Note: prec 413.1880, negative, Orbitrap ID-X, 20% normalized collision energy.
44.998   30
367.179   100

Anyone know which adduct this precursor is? [M+HCOO]-
What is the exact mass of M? 368.1889
Possible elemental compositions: C15H25FN8S (-2.4 ppm), C10H28N10OS2 (+2.4 ppm), C25H24N2O (+2.5 ppm); 27 CHNOPSFCl formulas within 5 ppm
Neutral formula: C25H24N2O
What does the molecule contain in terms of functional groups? amide, benzene ring, indole
Which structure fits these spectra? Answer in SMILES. c1(C(CC(=O)NCCc2c[nH]c3ccccc23)c2ccccc2)ccccc1
